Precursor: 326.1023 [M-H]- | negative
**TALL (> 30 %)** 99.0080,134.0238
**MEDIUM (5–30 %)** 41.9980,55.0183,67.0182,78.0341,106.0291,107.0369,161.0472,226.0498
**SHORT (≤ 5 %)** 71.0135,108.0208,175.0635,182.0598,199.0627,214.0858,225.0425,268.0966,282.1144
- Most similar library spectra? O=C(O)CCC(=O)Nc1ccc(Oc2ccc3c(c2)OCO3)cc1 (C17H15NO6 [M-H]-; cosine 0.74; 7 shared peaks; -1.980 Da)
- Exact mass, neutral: 327.1107
- Formulas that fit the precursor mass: C12H26NO3PS2 (+1.2 ppm), C11H22FN3O3S2 (+2.8 ppm), C18H17NO5 (-3.4 ppm); 29 CHNOPSFCl formulas within 5 ppm
- What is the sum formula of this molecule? C18H17NO5
- Assign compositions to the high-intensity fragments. 134.0238 C7H4NO2-; 99.0080 C4H3O3-; 55.0183 C3H3O-
- Any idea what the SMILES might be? COc1ccccc1Oc1ccc(N2CC(C(=O)O)CC2=O)cc1
- Which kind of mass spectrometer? Orbitrap ID-X
- Which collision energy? NCE 60
